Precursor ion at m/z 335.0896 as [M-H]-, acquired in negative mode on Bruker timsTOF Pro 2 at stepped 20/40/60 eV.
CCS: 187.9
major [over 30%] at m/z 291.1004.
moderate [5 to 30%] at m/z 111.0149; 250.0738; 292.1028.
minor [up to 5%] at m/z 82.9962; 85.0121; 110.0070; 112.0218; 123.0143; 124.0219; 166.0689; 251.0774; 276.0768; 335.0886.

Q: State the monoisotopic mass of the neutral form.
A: 336.0966
Q: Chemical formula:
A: C16H20N2O2S2
Q: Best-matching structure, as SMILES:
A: Cc1nc(C2CCCN(Cc3ccc(C(=O)O)s3)C2)sc1C
